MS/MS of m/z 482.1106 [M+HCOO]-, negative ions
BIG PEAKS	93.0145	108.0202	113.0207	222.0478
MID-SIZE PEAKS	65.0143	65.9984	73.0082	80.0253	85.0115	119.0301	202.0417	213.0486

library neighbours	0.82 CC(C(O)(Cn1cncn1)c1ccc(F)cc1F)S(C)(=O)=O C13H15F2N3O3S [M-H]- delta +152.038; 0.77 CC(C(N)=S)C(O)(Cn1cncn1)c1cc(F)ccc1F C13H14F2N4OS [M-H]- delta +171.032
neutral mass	437.1122
formula	C22H17F2N5OS
class	Benzene and substituted derivatives / Phenylpropanes
smiles	CC(c1nc(-c2ccc(C#N)cc2)cs1)C(O)(Cn1cncn1)c1cc(F)ccc1F
name	Isavuconazole
instrument	Orbitrap ID-X, MSn scans merged into one pseudo-MS2
collision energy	stepped or merged NCE 15/20/40/60
